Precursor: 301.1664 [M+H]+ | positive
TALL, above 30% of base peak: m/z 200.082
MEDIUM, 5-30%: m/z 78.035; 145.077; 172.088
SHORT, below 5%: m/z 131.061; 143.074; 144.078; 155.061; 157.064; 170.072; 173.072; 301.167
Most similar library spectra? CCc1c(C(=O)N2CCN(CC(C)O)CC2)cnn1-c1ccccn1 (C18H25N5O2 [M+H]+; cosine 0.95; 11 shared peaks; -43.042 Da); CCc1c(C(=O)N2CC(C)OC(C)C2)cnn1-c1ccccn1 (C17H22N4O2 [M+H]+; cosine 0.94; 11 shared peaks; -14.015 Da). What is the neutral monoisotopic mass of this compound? 300.1586. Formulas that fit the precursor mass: C9H20N10S (-0.6 ppm), C10H26Cl2N6 (-1.6 ppm), C16H20N4O2 (+1.7 ppm), C8H25ClN8S (-6.7 ppm), C9H25FN6S2 (+8.4 ppm); 26 CHNOPSFCl formulas within 10 ppm. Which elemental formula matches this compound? C16H20N4O2. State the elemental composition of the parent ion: C16H21N4O2+. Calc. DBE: 9. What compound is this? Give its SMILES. CCc1c(C(=O)NCC2CCCO2)cnn1-c1ccccn1. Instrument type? Bruker timsTOF Pro 2. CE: stepped 20/40/60 eV. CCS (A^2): 171.2.
